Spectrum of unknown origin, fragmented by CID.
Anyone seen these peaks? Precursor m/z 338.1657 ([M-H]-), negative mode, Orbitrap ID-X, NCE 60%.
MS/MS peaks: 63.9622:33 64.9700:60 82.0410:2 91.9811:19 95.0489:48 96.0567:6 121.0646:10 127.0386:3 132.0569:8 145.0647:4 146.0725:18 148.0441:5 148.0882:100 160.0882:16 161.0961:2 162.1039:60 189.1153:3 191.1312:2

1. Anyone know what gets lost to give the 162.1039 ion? C6H12N2O2S
2. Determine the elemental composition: C15H25N5O2S
3. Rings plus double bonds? 6
4. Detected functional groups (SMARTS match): sulfonamide; piperidine; pyrrolidine
5. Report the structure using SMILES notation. Cc1nc(C2CN(S(=O)(=O)N3CCCCC3)CC2C2CC2)n[nH]1
